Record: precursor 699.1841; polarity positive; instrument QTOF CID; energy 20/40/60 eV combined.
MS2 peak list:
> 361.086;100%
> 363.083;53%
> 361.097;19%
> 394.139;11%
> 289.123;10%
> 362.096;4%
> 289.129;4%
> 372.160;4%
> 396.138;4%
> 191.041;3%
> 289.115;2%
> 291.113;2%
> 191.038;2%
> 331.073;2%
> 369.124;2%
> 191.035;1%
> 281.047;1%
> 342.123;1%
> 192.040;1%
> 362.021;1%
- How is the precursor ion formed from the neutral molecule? [2M+Na]+
- Which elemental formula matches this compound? C15H19ClN4OS
- Calculated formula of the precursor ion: C30H38Cl2N8NaO2S2+
- SMILES: Clc1ccc(CCC(=O)NCc2nnc3n2CCCCC3)s1
- Which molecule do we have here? 3-(5-chlorothiophen-2-yl)-N-({5H,6H,7H,8H,9H-[1,2,4]triazolo[4,3-a]azepin-3-yl}methyl)propanamide
